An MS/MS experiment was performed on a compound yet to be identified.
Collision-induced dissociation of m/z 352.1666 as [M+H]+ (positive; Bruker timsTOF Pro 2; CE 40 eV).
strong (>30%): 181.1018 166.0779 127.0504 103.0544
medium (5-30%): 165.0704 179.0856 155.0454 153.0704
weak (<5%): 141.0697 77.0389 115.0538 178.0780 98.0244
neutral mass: 351.1583
precursor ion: C20H22N3O3+
fragments: 181.1018 C14H13+; 179.0856 C14H11+; 155.0454 C6H7N2O3+; 127.0504 C5H7N2O2+; 103.0544 C8H7+
diagnostic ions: 77.0389 = phenyl
formula: C20H21N3O3
groups: amide; imide; urea; benzene ring
smiles: O=C(CN1C(=O)CCNC1=O)NC(Cc1ccccc1)c1ccccc1
